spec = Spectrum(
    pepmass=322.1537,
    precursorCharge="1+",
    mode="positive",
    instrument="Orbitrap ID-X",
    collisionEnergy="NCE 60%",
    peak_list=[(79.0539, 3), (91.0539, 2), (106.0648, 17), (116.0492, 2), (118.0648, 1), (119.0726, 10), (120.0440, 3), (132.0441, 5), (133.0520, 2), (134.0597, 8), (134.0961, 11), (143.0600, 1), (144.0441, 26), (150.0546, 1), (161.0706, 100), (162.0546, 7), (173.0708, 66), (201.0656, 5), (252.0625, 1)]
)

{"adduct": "[M+H]+", "neutral_mass": "321.1477", "fragments": "173.0708 C10H9N2O+; 161.0706 C9H9N2O+; 144.0441 C9H6NO+", "formula": "C19H19N3O2", "rdbe": "12", "smiles": "CCc1ccccc1NC(=O)COc1nc(C)nc2ccccc12"}
